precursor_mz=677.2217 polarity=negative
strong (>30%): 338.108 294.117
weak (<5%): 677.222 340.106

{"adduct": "[2M-H]-", "formula": "C16H21NO5S", "fragments": "294.117 C15H20NO3S-", "groups": "carboxylic acid; amide; sulfone; benzene ring", "smiles": "CS(=O)(=O)Cc1ccccc1CNC(=O)C1(C(=O)O)CCCC1", "instrument": "Bruker timsTOF Pro 2", "collision_energy": "20 eV", "ccs": "246.7"}
